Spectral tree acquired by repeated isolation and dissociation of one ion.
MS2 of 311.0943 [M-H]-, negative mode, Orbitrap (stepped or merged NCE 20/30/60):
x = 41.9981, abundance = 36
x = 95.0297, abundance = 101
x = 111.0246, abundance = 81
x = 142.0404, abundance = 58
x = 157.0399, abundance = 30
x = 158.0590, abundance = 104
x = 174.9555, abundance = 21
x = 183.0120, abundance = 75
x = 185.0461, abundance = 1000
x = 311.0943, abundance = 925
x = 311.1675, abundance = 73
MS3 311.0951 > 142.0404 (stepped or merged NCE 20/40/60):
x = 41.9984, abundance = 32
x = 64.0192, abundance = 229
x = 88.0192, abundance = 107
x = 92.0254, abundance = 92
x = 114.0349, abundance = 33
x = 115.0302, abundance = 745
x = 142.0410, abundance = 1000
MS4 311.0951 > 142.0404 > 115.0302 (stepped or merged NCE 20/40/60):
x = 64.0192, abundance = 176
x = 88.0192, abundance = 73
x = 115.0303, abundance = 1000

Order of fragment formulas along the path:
C16H12FN4O2- -(C8H8FNO2)-> C8H4N3- -(CHN)-> C7H3N2-
FORMULA: C16H13FN4O2
SMILES: c1cc(OC)c(C(=O)Nc2cccc(-c3ncn[nH]3)c2)cc1F
